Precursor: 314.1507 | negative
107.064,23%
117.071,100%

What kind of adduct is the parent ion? [M-H]-
Formulas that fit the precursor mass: C17H21N3O3 (-1.0 ppm), C14H28ClF2NS (-6.1 ppm), C10H26N3O6P (+6.5 ppm); 33 CHNOPSFCl formulas within 10 ppm
What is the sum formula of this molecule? C17H21N3O3
Main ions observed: 117.071 C9H9-
Resolved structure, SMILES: Cc1cc(C)n(CC(=O)NC(c2ccccc2)C(C)C(=O)O)n1
Name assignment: 3-[2-(3,5-dimethyl-1H-pyrazol-1-yl)acetamido]-2-methyl-3-phenylpropanoic acid
Instrument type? Bruker timsTOF Pro 2
Energy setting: 60 eV
CCS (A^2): 251.3
